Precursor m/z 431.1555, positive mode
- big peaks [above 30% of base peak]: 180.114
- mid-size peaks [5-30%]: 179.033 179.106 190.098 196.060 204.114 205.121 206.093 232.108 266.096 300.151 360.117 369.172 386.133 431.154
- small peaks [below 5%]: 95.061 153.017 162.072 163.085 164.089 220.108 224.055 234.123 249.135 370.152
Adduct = [M+H]+
Formula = C21H23FN4O3S
Smiles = O=C(Nc1ccc(N2CCOCC2)cn1)C1CSC(Cc2ccccc2F)C(=O)N1
Name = 6-[(2-fluorophenyl)methyl]-N-[5-(morpholin-4-yl)pyridin-2-yl]-5-oxothiomorpholine-3-carboxamide
Instrument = Bruker timsTOF Pro 2
Collision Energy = 40 eV
Ccs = 209.6
